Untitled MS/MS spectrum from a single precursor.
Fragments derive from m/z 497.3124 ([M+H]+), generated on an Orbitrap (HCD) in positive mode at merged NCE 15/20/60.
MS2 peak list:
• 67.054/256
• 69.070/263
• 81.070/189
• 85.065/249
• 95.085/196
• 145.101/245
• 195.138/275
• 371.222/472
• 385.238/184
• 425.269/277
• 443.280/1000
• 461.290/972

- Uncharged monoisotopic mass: 496.3036
- Characteristic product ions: 69.070 = prenyl cation
- Top-ranked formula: C27H44O8
- Can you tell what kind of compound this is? Bile acids, alcohols and derivatives
- How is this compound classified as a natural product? Terpenoids > Steroids > Ecdysteroids
- Give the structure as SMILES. C1(=O)C=C2C(CCC3(C)C(C(C)(O)C(O)CCC(C)(O)CO)CCC23O)C2(C)CC(O)C(O)CC12
- Where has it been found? Vitex glabrata, Chenopodium quinoa, Vitex pinnata and 1 more
